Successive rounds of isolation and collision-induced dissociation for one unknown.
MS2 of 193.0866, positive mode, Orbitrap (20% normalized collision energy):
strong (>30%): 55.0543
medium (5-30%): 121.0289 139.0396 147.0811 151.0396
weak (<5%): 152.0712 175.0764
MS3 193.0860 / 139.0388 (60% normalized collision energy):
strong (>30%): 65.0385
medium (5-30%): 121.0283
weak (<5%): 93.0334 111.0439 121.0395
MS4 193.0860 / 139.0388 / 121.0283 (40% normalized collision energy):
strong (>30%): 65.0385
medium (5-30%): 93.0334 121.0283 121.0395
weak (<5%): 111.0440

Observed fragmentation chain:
C11H13O3+, minus C4H6 gives C7H7O3+, minus H2O gives C7H5O2+
The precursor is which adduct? [M+H]+
What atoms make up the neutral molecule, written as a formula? C11H12O3
Compound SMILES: O=C(O)c1ccccc1OC1CCC1
Identify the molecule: 2-cyclobutoxybenzoic acid
